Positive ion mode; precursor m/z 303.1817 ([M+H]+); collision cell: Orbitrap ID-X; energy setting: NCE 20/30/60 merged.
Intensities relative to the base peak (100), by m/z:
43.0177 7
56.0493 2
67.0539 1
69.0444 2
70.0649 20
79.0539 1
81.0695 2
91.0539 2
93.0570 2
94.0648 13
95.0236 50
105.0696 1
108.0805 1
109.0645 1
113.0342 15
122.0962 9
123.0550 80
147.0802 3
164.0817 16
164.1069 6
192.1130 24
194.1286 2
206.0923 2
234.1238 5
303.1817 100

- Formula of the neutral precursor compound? C16H22N4O2
- Can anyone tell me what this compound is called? 5-ETHYL-4-[1-(1-ETHYL-1H-PYRAZOLE-5-CARBONYL)PYRROLIDIN-2-YL]-3-METHYL-1,2-OXAZOLE
- Please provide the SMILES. CCc1onc(C)c1C1CCCN1C(=O)c1ccnn1CC
